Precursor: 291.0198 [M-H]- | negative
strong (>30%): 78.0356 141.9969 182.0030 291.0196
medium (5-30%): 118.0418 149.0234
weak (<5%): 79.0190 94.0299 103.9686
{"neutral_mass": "292.0266", "formula": "C11H8N4O4S", "precursor_ion": "C11H7N4O4S-", "groups": "sulfonamide; pyridine; furan", "smiles": "O=S(=O)(Nc1nnc(-c2ccco2)o1)c1cccnc1", "instrument": "Bruker timsTOF Pro 2", "collision_energy": "stepped 20/40/60 eV", "ccs": "162.3"}
